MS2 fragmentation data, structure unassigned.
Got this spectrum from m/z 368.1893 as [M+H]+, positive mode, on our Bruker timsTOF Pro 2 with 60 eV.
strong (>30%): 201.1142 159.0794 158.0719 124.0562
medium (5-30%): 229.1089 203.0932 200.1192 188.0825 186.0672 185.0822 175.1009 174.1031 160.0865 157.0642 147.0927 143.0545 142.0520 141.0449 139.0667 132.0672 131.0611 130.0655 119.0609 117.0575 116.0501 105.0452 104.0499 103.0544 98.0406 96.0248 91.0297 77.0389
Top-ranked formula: C20H22FN5O
Assigned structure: C(=O)(NC(C)c1ncccc1F)c1cc(C2CC2)nc2c1cnn2C(C)C
